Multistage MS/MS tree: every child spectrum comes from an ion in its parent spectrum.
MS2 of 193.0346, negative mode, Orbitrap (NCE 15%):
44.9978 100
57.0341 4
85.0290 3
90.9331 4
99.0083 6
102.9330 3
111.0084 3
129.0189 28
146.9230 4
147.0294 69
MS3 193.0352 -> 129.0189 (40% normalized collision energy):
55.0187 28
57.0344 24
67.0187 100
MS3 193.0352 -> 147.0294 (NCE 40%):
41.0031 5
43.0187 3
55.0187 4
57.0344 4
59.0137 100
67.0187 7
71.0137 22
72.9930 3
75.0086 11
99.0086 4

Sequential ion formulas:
C6H9O7- -(CH4O3)-> C5H5O4-
C6H9O7- -(CH2O2)-> C5H7O5-
Question: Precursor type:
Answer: [M+HCOO]-
Question: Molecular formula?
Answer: C5H8O5
Question: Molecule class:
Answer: Organic oxygen compounds > Organooxygen compounds > Carbohydrates and carbohydrate conjugates
Question: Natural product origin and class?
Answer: Carbohydrates; Saccharides; Monosaccharides
Question: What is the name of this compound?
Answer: D-Ribono-1,4-lactone
Question: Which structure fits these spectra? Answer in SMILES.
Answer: O=C1OC(CO)C(O)C1O
Question: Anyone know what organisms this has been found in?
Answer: Austrocedrus chilensis
